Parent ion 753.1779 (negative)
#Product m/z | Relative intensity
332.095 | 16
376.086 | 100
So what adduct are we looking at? [2M-H]-. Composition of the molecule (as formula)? C18H19NO6S. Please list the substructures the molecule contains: carboxylic acid, aniline nitrogen, sulfonamide, benzene ring. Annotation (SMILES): C1COc2c(cc(S(=O)(=O)N(C)c3cc(C)cc(C)c3)cc2C(=O)O)O1. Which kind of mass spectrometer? Bruker timsTOF Pro 2. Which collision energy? 20 eV. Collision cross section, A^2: 258.0.
